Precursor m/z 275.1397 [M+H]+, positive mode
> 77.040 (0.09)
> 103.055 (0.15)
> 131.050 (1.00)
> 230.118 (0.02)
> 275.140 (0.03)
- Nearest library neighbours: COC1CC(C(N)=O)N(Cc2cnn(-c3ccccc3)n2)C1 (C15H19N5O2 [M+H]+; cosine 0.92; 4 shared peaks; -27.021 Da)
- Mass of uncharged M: 274.1317
- Formula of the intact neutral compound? C15H18N2O3
- For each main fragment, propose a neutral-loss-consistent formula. 131.050 C9H7O+; 103.055 C8H7+; 77.040 C6H5+
- Peaks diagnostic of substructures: 77.040 = phenyl
- Please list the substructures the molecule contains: amide, tertiary amine, benzene ring, morpholine, furan
- Structure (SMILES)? CC1OCCN(Cc2coc3ccccc23)C1C(N)=O
- Which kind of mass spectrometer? Bruker timsTOF Pro 2
- CE: 20/40/60 eV combined
- Collision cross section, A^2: 160.8
